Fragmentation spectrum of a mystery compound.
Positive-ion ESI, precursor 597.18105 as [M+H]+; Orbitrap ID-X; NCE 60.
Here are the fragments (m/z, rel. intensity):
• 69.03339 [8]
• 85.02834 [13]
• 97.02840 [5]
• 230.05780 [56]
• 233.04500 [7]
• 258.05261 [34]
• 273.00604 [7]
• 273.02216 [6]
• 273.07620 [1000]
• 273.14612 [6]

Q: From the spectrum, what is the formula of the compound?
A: C27H32O15
Q: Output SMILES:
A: COc1cc(OC2OC(COC3OC(CO)C(O)C(O)C3O)C(O)C(O)C2O)c2c(c1)cc(O)c1c(=O)cc(C)oc12
Q: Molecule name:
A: Isorubrofusarin-6-O-|A-gentiobioside
